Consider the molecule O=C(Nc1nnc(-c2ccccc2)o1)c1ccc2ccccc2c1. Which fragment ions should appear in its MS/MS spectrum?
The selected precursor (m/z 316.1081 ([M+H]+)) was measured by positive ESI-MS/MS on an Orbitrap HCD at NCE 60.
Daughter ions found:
103.0541:3 127.0544:7 145.0647:65 155.0490:100 155.0605:74 261.0807:8
